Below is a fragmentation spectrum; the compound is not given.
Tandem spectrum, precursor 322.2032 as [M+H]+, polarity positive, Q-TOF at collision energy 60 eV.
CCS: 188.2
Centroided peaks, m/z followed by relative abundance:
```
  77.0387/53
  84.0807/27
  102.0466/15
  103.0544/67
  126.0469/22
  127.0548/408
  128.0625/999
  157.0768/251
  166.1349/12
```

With [M+H]+ as the ion type, we get M = 322.2032 - 1.0073 = 321.1959.
17 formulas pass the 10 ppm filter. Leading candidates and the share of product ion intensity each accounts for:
C16H24FN5O -1.8 ppm, 100%
C19H23N5 +1.8 ppm, 100%
C16H27N5S -8.7 ppm, 100%
Result: C19H23N5 (+1.8 ppm, RDBE 11). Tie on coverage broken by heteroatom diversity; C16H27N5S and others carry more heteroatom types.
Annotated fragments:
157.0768 C10H9N2+, loss of C9H15N3
77.0387 C6H5+, loss of C13H19N5; phenyl
Putative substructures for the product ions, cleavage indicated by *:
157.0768 *Cc1cc(-c2ccccc2)[nH]n1
77.0387 *c1ccccc1
The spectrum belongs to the C19H23N5 compound Cn1nccc1C1CCN(Cc2cc(-c3ccccc3)[nH]n2)CC1.
